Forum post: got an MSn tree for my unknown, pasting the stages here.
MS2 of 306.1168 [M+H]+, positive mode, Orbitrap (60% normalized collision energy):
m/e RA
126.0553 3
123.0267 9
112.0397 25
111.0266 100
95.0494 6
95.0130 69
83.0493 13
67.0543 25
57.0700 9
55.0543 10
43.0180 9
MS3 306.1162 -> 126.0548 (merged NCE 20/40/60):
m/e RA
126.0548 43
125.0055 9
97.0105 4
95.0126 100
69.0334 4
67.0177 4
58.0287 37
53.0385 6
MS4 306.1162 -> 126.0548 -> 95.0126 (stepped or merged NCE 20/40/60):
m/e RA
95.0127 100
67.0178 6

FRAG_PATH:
C16H20NO3S+ -(C10H12OS)-> C6H8NO2+ -(CH5N)-> C5H3O2+
1. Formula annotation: C16H19NO3S
2. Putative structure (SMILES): O=C(c1ccco1)N(CCc1cccs1)C1CCOCC1
